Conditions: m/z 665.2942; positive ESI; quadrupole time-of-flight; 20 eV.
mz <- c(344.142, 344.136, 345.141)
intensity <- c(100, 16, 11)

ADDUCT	[2M+Na]+
FORMULA	C16H23N3O2S
